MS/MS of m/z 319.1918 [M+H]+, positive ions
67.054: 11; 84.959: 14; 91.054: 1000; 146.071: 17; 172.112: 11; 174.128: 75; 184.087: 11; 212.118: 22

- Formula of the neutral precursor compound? C20H22N4
- functional_groups: tertiary amine, benzene ring, piperidine, pyrimidine
- Predicted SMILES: N(c1ncnc2ccccc12)C1CCN(Cc2ccccc2)CC1
- MS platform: Orbitrap ID-X
- Which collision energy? NCE 60
